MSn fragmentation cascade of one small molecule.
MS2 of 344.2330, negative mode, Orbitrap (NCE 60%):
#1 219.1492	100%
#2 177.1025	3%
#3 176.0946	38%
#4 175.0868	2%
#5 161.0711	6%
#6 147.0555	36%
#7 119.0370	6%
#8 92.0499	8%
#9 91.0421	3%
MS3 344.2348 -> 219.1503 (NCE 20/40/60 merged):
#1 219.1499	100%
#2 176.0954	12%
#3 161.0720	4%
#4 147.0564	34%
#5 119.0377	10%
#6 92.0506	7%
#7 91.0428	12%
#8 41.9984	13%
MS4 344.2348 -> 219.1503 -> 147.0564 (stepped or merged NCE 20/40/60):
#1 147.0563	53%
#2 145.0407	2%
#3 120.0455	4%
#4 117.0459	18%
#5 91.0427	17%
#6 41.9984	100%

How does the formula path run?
C20H30N3O2- -(C7H11NO)-> C13H19N2O- -(C5H12)-> C8H7N2O-
1. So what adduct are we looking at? [M-H]-
2. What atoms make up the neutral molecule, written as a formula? C20H31N3O2
3. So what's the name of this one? 4-{[(cyclohexylamino)carbonyl]amino}-N,N-dipropylbenzamide
4. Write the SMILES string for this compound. CCCN(CCC)C(=O)c1ccc(NC(=O)NC2CCCCC2)cc1
